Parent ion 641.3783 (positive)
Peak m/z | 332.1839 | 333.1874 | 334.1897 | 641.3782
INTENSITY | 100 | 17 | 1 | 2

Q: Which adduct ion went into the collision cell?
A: [2M+Na]+
Q: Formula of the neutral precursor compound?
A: C17H27NO4
Q: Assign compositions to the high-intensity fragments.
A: 332.1839 C17H27NNaO4+
Q: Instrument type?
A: Bruker timsTOF Pro 2
Q: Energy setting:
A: 20/40/60 eV combined
Q: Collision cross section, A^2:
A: 252.9
